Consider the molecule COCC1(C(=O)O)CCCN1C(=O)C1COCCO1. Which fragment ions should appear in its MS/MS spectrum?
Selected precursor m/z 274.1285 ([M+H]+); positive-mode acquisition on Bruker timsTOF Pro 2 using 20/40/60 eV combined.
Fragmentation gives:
82.066:19 114.092:59 128.071:18 156.066:15 160.098:43 228.124:26 242.103:100 274.129:14
